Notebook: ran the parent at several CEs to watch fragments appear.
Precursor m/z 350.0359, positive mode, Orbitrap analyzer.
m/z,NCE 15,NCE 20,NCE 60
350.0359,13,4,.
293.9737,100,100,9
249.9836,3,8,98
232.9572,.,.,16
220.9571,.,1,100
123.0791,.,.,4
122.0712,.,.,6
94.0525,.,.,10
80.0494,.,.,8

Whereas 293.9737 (C7H9IN3O2+) is the most intense fragment under gentle conditions, 220.9571 (C5H6IN2+) prevails under harsh ones.
Adduct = [M+H]+
Fragments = 293.9737 C7H9IN3O2+, 249.9836 C6H9IN3+, 232.9572 C6H6IN2+, 220.9571 C5H6IN2+
Formula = C11H16IN3O2
Smiles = O(C(=O)N1CCc2nc(I)[nH]c2C1)C(C)(C)C
